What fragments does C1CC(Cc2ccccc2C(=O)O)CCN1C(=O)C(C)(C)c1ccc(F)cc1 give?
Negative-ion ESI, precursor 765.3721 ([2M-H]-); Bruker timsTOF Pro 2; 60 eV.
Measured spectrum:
91.0551 : 3 C7H7-
137.0775 : 3 C9H10F-
145.1026 : 4 C11H13-
242.1551 : 6 C16H20NO-
338.1929 : 10 C22H25FNO-
382.1829 : 100 C23H25FNO3-
CCS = 268.2
